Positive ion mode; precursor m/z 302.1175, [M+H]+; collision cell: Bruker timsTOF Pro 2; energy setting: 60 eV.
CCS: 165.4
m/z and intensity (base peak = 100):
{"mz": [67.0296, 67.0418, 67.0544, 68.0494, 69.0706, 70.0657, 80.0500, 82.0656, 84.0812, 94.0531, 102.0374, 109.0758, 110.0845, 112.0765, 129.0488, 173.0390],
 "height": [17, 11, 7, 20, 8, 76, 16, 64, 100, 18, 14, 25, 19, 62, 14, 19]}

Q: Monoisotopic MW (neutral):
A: 301.1096
Q: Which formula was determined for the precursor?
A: C12H20N3O4S+
Q: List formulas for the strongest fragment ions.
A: 84.0812 C5H10N+; 82.0656 C5H8N+; 70.0657 C4H8N+
Q: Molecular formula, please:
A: C12H19N3O4S
Q: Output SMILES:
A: CC(C)c1nc(S(=O)(=O)N2CCCC(C(=O)O)C2)c[nH]1
